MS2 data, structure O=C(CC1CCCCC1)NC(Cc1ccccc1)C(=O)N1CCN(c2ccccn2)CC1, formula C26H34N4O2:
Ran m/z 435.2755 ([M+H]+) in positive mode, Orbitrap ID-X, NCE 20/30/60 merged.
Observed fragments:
abundant [above 30% of base peak]: 120.080; 121.076; 164.118
less abundant [5-30%]: 244.170; 272.165; 435.275
low abundance [below 5%]: 97.101; 308.141
